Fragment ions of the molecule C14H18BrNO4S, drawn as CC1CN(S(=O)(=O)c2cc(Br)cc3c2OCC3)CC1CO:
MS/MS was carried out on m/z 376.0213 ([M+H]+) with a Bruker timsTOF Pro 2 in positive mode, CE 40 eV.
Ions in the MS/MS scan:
196.960 100
168.965 48
118.040 26
114.092 23
214.954 16
96.082 13
262.923 12
72.045 9
260.925 8
118.043 7
134.037 7
90.046 6
100.077 6
260.919 6
84.082 4
358.017 4
98.096 3
